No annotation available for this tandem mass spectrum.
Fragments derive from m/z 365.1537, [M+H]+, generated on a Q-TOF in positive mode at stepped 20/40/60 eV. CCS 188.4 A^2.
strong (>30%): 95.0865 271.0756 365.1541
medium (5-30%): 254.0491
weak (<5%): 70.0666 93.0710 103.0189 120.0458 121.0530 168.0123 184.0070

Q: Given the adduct [M+H]+, what is the neutral mass? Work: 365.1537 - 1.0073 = 364.1464 Da.
Formula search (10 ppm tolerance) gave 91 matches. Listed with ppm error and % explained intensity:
C17H22FN4O2P 0.0 ppm, 100%
C15H25FN2O5S -1.1 ppm, 100%
C16H18F2N6O2 +1.4 ppm, 100%
C18H24N2O4S +2.0 ppm, 100%
C19H17FN6O +4.5 ppm, 100%
C18H24N2O4S and C16H18F2N6O2 explain the fragments about equally well. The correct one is C18H24N2O4S (+2.0 ppm, RDBE 8).
MS2 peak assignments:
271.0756 C11H15N2O4S+, loss of C7H10
254.0491 C11H12NO4S+, loss of C7H13N
95.0865 C7H11+, loss of C11H14N2O4S
93.0710 C7H9+, loss of C11H16N2O4S
Substructures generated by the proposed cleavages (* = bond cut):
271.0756 *N(*)C(=O)c1ccc(S(=O)(=O)CC(=O)N(C)C)cc1
254.0491 *C(=O)c1ccc(S(=O)(=O)CC(=O)N(C)C)cc1
95.0865 *C1CCC(*)(C)CC1
93.0710 *C1CCC(*)(C)CC1
Match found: C18H24N2O4S / CN(C)C(=O)CS(=O)(=O)c1ccc(C(=O)N2C3CCC2(C)CC3)cc1
